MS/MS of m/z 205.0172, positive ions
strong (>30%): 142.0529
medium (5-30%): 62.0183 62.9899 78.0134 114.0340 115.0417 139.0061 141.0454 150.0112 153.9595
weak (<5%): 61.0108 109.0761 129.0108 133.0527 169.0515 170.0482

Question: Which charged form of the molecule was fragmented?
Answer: [M+H-H2O]+
Question: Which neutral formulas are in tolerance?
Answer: C7H8ClFN2O3 (-1.2 ppm), C8H12ClO3P (-3.5 ppm), C10H7ClN2O2 (+4.0 ppm), C9H12Cl2O2 (-4.3 ppm); 10 CHNOPSFCl formulas within 5 ppm
Question: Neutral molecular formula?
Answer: C10H7ClN2O2
Question: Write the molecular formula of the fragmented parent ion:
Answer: C10H6ClN2O+
Question: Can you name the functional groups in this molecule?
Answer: carboxylic acid, benzene ring, pyrazole, aryl chloride
Question: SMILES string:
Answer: O=C(O)c1ccn(-c2ccccc2Cl)n1
Question: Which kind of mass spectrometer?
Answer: Orbitrap ID-X
Question: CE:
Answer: 45% (normalized)
